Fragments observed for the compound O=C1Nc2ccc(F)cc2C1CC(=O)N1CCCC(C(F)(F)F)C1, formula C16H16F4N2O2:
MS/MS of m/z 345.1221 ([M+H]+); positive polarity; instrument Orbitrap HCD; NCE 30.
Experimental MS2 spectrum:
SMALL PEAKS (below 5%): 149.0598 [C9H9O2+]; 345.1220 [C16H17F4N2O2+]
MID-SIZE PEAKS (5-30%): 192.0457 [C10H7FNO2+]
BIG PEAKS (above 30% of base peak): 154.0839 [C6H11F3N+]; 164.0507 [C9H7FNO+]
